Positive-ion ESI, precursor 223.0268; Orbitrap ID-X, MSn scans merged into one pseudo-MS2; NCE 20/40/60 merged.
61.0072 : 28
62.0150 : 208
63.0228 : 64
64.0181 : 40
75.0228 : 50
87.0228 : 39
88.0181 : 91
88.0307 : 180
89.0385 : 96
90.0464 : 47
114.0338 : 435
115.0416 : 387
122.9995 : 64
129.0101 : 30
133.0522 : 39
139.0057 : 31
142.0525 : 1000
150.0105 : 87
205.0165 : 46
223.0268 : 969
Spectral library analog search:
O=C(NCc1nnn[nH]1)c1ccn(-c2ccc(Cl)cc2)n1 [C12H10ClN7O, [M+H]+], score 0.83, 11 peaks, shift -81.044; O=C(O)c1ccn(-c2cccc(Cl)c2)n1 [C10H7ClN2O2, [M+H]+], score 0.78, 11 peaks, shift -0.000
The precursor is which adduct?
[M+H]+
Predicted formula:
C10H7ClN2O2
Identify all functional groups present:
carboxylic acid; benzene ring; pyrazole; aryl chloride
Output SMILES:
O=C(O)c1ccn(-c2ccccc2Cl)n1
